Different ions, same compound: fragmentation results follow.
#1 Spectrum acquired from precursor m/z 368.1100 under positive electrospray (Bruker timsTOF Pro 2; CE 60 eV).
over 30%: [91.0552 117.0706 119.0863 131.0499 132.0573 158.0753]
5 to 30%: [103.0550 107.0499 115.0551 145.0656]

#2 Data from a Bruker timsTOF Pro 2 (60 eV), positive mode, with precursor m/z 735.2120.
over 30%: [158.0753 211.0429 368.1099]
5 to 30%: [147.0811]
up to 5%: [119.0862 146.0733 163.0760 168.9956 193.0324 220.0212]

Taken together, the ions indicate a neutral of 367.1027 from 368.1100 as [M+H]+; 367.1024 from 735.2120 as [2M+H]+.
Formula: C16H21N3O3S2
Fragments: from the [2M+H]+ precursor, 368.1099 C16H22N3O3S2+, 158.0753 C6H12N3S+, 147.0811 C10H11O+, 119.0862 C9H11+
Smiles: CC(C)(C)c1nnc(NS(=O)(=O)c2cccc3c2OC(C)(C)C3)s1
